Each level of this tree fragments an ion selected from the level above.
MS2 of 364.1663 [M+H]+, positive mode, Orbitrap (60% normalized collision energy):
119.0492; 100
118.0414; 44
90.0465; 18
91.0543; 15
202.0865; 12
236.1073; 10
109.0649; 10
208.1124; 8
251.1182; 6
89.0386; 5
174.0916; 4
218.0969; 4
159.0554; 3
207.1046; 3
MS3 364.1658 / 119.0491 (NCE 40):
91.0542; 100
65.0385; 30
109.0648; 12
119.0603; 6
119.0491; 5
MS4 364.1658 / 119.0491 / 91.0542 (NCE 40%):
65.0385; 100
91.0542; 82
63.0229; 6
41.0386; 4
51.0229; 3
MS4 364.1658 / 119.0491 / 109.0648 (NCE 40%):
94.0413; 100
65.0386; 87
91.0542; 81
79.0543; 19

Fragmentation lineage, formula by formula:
C21H22N3O3+, minus C13H15N3O2 gives C8H7O+, minus CO gives C7H7+
- What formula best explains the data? C21H21N3O3
- Annotation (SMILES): O=C(Nc1ccc2c(c1)C(=O)NCC2)c1ccc(CN2CCCC2=O)cc1
